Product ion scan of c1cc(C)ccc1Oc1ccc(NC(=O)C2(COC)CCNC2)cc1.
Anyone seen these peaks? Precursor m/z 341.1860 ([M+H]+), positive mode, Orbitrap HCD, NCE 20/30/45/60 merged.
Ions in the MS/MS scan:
83.0487  287 <C5H7O+>
110.0599  1000 <C6H8NO+>
113.0596  168 <C6H9O2+>
142.0863  323 <C7H12NO2+>
172.0755  321 <C11H10NO+>
202.0860  247 <C12H12NO2+>
212.1074  361 <C14H14NO+>
341.1860  417 <C20H25N2O3+>
